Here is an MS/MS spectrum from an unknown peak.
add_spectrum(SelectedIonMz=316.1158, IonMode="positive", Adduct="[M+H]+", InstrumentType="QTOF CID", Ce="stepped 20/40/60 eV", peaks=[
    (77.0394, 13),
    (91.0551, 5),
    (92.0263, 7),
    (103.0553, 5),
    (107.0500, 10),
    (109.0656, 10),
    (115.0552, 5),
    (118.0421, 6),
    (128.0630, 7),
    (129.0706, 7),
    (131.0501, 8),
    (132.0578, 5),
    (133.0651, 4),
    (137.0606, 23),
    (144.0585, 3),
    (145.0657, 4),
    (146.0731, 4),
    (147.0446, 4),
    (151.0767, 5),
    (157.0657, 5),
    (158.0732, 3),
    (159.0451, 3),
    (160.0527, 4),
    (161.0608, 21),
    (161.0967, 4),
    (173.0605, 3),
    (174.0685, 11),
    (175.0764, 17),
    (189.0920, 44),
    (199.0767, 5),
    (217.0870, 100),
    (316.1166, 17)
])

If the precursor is [M+H]+, then M = 316.1158 - 1.0073 = 315.1085 Da.
Tolerance 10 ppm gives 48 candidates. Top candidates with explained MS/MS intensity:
C15H16F3NO3 +0.9 ppm, 100%
C13H13N7O3 +1.7 ppm, 100%
C17H17NO5 -6.8 ppm, 100%
The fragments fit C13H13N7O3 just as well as C15H16F3NO3, but the true formula is C15H16F3NO3 (+0.9 ppm, RDBE 7).
Explained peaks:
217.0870 C13H13O3+, loss of C2H4F3N
147.0446 C9H7O2+, loss of C6H10F3NO
146.0731 C10H10O+, loss of C5H7F3NO2
133.0651 C9H9O+, loss of C6H8F3NO2
Structural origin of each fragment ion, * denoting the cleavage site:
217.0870 *C(=O)C1CC12CCOc1ccc(OC)cc12
Verdict: (2'S,4R)-6-methoxy-N-(2,2,2-trifluoroethyl)-2,3-dihydrospiro[1-benzopyran-4,1'-cyclopropane]-2'-carboxamide, formula C15H16F3NO3, SMILES COc1ccc2c(c1)C1(CCO2)CC1C(=O)NCC(F)(F)F.
